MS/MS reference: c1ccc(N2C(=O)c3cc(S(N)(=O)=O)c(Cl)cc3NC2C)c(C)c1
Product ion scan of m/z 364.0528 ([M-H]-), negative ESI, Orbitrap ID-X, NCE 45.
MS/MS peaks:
<peak mz="77.965" i="82.8"/> NO2S-,<peak mz="116.051" i="11.9"/> C8H6N-,<peak mz="126.011" i="21.4"/> C6H5ClN-,<peak mz="131.061" i="15.6"/> C8H7N2-,<peak mz="152.027" i="39.4"/> C8H7ClN-,<peak mz="178.006" i="15.6"/> C9H5ClNO-,<peak mz="230.999" i="56.5"/> C8H8ClN2O2S-,<peak mz="256.979" i="100.0"/> C9H6ClN2O3S-
